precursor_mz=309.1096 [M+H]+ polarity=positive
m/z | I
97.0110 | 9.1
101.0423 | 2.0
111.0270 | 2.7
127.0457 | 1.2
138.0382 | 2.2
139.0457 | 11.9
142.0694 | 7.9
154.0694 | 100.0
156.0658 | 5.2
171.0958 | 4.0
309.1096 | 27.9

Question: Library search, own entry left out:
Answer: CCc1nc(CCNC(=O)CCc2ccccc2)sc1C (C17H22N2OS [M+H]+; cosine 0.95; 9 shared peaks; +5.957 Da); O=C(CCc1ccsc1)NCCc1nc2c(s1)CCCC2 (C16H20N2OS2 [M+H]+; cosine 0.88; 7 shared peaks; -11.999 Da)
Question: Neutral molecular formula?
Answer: C15H20N2OS2
Question: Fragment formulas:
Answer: 171.0958 C8H15N2S+, 154.0694 C8H12NS+, 142.0694 C7H12NS+, 139.0457 C7H9NS+, 97.0110 C5H5S+
Question: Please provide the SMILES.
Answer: CCc1nc(CCNC(=O)CCc2ccsc2)sc1C
Question: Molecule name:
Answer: N-[2-(4-ethyl-5-methyl-1,3-thiazol-2-yl)ethyl]-3-(thiophen-3-yl)propanamide
Question: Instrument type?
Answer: Bruker timsTOF Pro 2
Question: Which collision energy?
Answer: 20/40/60 eV combined
Question: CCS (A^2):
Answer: 167.0
